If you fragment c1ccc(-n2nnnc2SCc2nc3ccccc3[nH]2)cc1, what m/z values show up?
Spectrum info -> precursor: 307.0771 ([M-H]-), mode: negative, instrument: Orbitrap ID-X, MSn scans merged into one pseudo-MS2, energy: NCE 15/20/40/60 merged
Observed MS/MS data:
large (over 30%): 42.0095; 177.0235 [C7H5N4S-]
medium (5 to 30%): 57.9755; 117.0458 [C7H5N2-]
small (up to 5%): 161.0177 [C8H5N2S-]
